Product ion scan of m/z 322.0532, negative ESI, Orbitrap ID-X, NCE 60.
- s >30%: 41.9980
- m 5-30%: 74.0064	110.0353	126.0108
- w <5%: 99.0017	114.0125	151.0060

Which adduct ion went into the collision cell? [M-H]-
Possible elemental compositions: C15H11F2NO5 (-0.2 ppm), C13H13F4NO2S (+0.5 ppm), C13H14ClN5OS (-0.9 ppm), C8H11F2N7O3S (-2.3 ppm), C14H9N7OS (+4.8 ppm); 42 CHNOPSFCl formulas within 5 ppm
Predicted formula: C13H14ClN5OS
Precursor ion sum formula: C13H13ClN5OS-
Identify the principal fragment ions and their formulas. 110.0353 C4H4N3O-, 99.0017 C3H3N2S-, 41.9980 CNO-
Groups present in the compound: urea, benzene ring, aryl chloride
Enter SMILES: Cc1nnc(N2CC(NC(=O)Nc3cccc(Cl)c3)C2)s1
Q: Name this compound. 1-(3-Chlorophenyl)-3-[1-(5-methyl-1,3,4-thiadiazol-2-yl)azetidin-3-yl]urea
